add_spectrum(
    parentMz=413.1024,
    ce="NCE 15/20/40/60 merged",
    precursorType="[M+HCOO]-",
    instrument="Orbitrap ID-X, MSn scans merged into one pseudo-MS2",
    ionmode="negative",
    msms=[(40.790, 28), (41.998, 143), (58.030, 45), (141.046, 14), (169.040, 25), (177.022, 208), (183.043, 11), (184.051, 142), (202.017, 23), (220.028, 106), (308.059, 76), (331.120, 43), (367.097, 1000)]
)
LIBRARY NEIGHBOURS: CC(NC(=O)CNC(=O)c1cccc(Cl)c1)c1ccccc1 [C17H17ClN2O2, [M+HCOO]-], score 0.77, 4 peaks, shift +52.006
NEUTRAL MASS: 368.1040
FORMULA: C19H17ClN4O2
DIAGNOSTIC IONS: 41.998 = cyanate
SMILES: NC(=O)CC(NC(=O)c1cn[nH]c1-c1ccccc1Cl)c1ccccc1
